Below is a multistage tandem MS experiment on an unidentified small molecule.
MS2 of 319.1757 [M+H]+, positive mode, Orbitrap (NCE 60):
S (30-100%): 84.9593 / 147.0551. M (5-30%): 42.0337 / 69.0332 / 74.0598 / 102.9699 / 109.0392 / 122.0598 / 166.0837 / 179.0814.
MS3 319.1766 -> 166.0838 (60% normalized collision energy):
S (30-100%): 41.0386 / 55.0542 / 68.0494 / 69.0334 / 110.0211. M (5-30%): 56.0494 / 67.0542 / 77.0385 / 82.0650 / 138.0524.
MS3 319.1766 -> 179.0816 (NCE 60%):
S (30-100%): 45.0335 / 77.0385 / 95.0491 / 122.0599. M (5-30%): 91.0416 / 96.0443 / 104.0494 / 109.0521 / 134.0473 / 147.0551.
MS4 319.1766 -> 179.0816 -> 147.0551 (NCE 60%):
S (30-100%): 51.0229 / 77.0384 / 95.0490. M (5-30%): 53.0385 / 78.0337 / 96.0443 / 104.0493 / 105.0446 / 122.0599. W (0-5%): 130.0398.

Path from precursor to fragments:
C16H23N4O3+ -(C7H12N2O)-> C9H11N2O2+ -(CH4O)-> C8H7N2O+
FORMULA	C16H22N4O3
SMILES	COCCc1ccnc(NC(=O)N2CC(NC(=O)C3CC3)C2)c1
